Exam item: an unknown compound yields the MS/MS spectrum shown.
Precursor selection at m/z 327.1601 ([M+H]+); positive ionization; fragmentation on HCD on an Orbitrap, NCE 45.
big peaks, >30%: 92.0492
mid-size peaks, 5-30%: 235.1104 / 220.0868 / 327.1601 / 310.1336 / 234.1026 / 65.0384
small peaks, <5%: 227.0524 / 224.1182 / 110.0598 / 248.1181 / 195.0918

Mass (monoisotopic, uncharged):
326.1531
Precursor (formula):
C21H19N4+
Assign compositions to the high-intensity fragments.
310.1336 C21H16N3+; 235.1104 C15H13N3+; 234.1026 C15H12N3+; 220.0868 C14H10N3+; 92.0492 C6H6N+
Losses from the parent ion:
H3N (ammonia) to 310.1336
Candidate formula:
C21H18N4
Sum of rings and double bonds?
15
What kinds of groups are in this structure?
aniline nitrogen, benzene ring, pyridine, pyrimidine
Report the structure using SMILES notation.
Cc1ccc2nc(NCc3cccnc3)nc(-c3ccccc3)c2c1
